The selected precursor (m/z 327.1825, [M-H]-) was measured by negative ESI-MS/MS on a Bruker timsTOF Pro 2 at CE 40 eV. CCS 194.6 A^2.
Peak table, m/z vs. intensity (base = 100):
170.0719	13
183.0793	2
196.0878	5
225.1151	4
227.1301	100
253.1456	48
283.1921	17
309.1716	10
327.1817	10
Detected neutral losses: H2O (water) to 309.1716; CO2 (carbon dioxide) to 283.1921; C3H6O2 (C3H6O2 (methyl acetate or propionic acid)) to 253.1456
Assigned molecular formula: C18H24N4O2
What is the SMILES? O=C(O)CCCCN1CCC(c2nc(-c3ccccc3)n[nH]2)CC1
